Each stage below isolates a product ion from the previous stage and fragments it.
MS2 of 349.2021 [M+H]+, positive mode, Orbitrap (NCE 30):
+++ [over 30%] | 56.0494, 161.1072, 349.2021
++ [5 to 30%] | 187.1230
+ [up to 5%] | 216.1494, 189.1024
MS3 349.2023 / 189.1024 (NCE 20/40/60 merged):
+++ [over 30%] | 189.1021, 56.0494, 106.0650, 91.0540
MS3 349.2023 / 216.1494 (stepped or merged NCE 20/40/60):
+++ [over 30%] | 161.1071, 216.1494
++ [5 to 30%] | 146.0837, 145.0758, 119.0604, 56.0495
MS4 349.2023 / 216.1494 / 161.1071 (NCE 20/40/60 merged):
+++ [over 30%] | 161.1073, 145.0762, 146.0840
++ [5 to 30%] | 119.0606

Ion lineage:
C21H25N4O+, minus C10H12N2 gives C11H13N2O+
C21H25N4O+, minus C8H7NO gives C13H18N3+, minus C3H5N gives C10H13N2+
Question: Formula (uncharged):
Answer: C21H24N4O
Question: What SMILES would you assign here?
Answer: C1(n2c(C(C)C)nc3ccccc32)CN(C(=O)Nc2ccc(C)cc2)C1
